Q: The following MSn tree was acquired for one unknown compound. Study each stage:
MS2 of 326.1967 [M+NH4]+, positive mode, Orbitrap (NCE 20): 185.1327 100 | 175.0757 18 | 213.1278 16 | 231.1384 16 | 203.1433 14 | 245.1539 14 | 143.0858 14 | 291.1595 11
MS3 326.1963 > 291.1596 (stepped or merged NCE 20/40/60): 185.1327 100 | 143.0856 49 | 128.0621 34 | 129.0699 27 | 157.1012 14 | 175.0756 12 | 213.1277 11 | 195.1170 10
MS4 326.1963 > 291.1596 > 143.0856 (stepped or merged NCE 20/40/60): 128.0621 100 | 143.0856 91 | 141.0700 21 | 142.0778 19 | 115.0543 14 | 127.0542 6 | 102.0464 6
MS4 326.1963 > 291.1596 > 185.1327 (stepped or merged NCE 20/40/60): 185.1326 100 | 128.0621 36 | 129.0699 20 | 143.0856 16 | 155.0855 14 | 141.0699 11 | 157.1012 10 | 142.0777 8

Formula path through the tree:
C17H28NO5+ -(H5NO)-> C17H23O4+ -(C6H12O4)-> C11H11+
C17H28NO5+ -(H5NO)-> C17H23O4+ -(C3H6O4)-> C14H17+
Q: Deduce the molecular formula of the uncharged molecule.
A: C17H24O5
Q: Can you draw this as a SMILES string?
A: C=C1C(=O)OC2CC(C)=C(C(C)CCCOC(C)=O)C(O)C12
Q: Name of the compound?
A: Inulicin
Q: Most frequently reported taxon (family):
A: Asteraceae
